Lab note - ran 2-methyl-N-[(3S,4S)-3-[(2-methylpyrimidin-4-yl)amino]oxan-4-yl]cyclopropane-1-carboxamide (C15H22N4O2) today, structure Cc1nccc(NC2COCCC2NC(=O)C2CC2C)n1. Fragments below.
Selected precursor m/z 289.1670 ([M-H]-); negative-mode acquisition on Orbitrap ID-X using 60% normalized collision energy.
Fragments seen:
INTENSE, >30%: m/z 108.056 [C5H6N3-]
MODERATE, 5-30%: m/z 207.125 [C10H15N4O-]; 160.088 [C9H10N3-]; 134.072 [C7H8N3-]; 124.076 [C7H10NO-]; 107.061 [C6H7N2-]; 98.061 [C5H8NO-]; 97.065 [C6H9O-]; 81.034 [C5H5O-]; 67.030; 41.998 [CNO-]
FAINT, <5%: m/z 133.077 [C8H9N2-]; 132.056 [C7H6N3-]; 93.045 [C5H5N2-]; 40.019 [C2H2N-]
